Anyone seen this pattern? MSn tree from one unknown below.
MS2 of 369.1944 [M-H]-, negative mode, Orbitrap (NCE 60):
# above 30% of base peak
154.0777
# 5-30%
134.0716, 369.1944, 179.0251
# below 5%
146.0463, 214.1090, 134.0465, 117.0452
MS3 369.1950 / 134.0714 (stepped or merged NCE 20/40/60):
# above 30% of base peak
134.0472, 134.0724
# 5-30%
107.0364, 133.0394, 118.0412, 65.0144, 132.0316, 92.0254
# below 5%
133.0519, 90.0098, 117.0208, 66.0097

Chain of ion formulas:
C18H22FN8-, minus C11H14FN5 gives C7H8N3-
Determine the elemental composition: C18H23FN8. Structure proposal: C1CN(c2ncnc3nc[nH]c23)CCC1CN(C)c1ncnc(CC)c1F. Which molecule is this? 6-ethyl-5-fluoro-N-methyl-N-{[1-(9H-purin-6-yl)piperidin-4-yl]methyl}pyrimidin-4-amine.
